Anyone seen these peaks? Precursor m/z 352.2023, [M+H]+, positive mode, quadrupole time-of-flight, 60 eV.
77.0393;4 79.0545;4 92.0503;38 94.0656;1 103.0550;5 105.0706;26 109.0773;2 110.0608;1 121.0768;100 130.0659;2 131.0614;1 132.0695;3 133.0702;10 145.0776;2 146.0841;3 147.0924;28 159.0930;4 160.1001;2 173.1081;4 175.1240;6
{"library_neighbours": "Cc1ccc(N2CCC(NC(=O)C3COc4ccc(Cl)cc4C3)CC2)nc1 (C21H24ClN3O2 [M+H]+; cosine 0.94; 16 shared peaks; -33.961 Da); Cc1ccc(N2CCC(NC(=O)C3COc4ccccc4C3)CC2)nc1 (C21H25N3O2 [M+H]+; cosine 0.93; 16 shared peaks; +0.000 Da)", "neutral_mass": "351.1947", "formula": "C21H25N3O2", "precursor_ion": "C21H26N3O2+", "fragments": "147.0924 C9H11N2+; 121.0768 C7H9N2+; 92.0503 C6H6N+", "smiles": "Cc1cccc(N2CCC(NC(=O)C3COc4ccccc4C3)CC2)n1"}
